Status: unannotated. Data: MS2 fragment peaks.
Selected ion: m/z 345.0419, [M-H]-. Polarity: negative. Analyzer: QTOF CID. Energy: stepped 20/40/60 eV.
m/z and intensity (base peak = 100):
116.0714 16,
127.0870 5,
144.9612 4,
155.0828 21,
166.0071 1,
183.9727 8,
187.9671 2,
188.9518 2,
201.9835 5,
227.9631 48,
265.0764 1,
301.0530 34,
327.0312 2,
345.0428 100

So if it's [M-H]-, the molecule itself is 345.0419 + 1.0073 = 346.0492 Da.
126 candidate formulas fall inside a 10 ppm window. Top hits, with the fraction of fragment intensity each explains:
C9H13ClF2N4O6 0.0 ppm, 99%
C14H16Cl2N2O4 +1.3 ppm, 100%
C13H16ClN2O5P +1.9 ppm, 100%
C11H18ClF2N2O2PS +2.5 ppm, 100%
C11H15N4O5PS -2.6 ppm, 100%
Tied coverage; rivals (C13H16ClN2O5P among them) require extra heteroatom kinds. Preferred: C14H16Cl2N2O4, +1.3 ppm, RDBE 7.
Major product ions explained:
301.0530 C13H15Cl2N2O2-, loss of carbon dioxide (CO2)
227.9631 C9H4Cl2NO2-, loss of C5H11NO2
201.9835 C8H6Cl2NO-, loss of C6H9NO3
183.9727 C8H4Cl2N-, loss of C6H11NO4
155.0828 C7H11N2O2-, loss of C7H4Cl2O2
127.0870 C6H11N2O-, loss of C8H4Cl2O3
116.0714 C5H10NO2-, loss of C9H5Cl2NO2
On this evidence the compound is (2S)-2-{2-[(3,4-dichlorophenyl)formamido]acetamido}-3-methylbutanoic acid (C14H16Cl2N2O4), SMILES CC(C)C(NC(=O)CNC(=O)c1ccc(Cl)c(Cl)c1)C(=O)O.
